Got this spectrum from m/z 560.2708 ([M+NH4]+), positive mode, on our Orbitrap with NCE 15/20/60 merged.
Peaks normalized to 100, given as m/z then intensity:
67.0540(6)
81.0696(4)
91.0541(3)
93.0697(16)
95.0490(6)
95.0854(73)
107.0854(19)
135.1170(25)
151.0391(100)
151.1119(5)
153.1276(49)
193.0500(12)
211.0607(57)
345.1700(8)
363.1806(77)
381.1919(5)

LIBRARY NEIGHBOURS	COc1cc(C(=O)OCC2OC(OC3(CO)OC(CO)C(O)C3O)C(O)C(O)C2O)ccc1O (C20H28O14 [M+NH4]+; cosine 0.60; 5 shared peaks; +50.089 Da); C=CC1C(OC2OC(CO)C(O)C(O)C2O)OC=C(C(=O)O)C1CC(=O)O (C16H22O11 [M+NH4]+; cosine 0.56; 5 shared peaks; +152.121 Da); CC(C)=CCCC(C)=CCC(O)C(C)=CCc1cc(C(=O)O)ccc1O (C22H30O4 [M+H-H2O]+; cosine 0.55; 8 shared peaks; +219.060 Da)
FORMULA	C26H38O12
NP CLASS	Terpenoids / Monoterpenoids
NAME	Jasminin
SMILES	CC=C1C(OC2OC(CO)C(O)C(O)C2O)OC=C2C(=O)OC3CC(C(C)CO)C(COC(=O)CC21)C3C
